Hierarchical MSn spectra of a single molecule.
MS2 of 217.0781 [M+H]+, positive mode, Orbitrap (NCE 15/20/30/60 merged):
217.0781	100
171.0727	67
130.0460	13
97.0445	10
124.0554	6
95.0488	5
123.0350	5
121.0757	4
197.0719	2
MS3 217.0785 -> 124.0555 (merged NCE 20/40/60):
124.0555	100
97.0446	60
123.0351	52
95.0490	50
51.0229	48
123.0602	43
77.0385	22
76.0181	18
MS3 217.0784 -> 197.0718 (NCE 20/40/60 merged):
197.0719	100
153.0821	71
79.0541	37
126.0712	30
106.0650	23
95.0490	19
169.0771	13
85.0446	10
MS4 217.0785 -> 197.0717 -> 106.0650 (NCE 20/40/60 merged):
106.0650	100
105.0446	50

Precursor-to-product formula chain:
C9H11F2N2O2+ -(C2H4FNO2)-> C7H7FN+
C9H11F2N2O2+ -(FH)-> C9H10FN2O2+ -(C2H2FNO2)-> C7H8N+
Formula	C9H10F2N2O2
Smiles	O=C(O)Cn1nc(C(F)F)c2c1CCC2
